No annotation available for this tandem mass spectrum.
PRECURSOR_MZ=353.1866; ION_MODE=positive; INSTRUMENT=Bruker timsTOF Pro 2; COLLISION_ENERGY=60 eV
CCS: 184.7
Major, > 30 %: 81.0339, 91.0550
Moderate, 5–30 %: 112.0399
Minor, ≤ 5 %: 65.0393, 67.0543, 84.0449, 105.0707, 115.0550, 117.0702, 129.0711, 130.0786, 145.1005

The [M+H]+ assignment implies a neutral mass of 353.1866 - 1.0073 = 352.1793 Da.
Accurate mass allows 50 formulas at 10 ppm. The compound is C21H24N2O3 (+1.8 ppm, 11 rings plus double bonds).
Which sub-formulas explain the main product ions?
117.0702 C9H9+, loss of C12H16N2O3
112.0399 C5H6NO2+, loss of C16H19NO
91.0550 C7H7+, loss of C14H18N2O3
81.0339 C5H5O+, loss of C16H20N2O2
65.0393 C5H5+, loss of C16H20N2O3
Assign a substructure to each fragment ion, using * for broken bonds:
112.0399 *C(=O)C1CC(=O)N(*)C1
81.0339 *Cc1ccco1
65.0393 *CC1(*)CCC1
In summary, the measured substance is C(c1ccco1)N1CC(C(=O)NCC2(c3ccccc3)CCC2)CC1=O, of composition C21H24N2O3.
No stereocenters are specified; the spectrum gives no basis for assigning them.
